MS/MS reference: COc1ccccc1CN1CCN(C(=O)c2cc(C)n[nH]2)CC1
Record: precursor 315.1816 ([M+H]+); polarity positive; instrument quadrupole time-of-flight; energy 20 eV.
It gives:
[(91.0551 8%);(93.0703 2%);(121.0654 100%);(193.1091 12%);(207.1247 3%);(229.0981 8%);(315.1823 71%)]
Ion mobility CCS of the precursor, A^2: 177.5
